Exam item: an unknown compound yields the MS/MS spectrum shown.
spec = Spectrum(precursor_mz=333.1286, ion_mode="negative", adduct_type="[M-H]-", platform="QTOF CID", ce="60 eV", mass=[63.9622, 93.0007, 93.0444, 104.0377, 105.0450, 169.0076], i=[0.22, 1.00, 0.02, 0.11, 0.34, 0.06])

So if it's [M-H]-, the molecule itself is 333.1286 + 1.0073 = 334.1359 Da.
Got 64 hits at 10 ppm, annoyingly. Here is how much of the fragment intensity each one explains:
C14H23FN2O4S -1.1 ppm, 100%
C17H22N2O3S +2.3 ppm, 100%
C11H23N6O2PS +5.4 ppm, 100%
Fragment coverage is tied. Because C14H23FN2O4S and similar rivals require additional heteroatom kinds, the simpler C17H22N2O3S is chosen (+2.3 ppm; RDBE 8).
Fragment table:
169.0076 C6H5N2O2S-, loss of C11H16O
105.0450 C6H5N2-, loss of C11H16O3S
104.0377 C6H4N2-, loss of C11H17O3S
93.0007 C2H5O2S-, loss of C15H16N2O
63.9622 O2S-, loss of C17H21N2O
Substructure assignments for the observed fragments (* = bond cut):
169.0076 *Nc1ccc(NS(*)(=O)=O)cc1
105.0450 *Nc1ccc(N*)cc1
104.0377 *Nc1ccc(N*)cc1
93.0007 *S(=O)(=O)CC
Verdict: N-(4-{[(3-methoxy-4-methylphenyl)methyl]amino}phenyl)ethane-1-sulfonamide, formula C17H22N2O3S, SMILES O=S(=O)(CC)Nc1ccc(NCc2ccc(C)c(OC)c2)cc1.
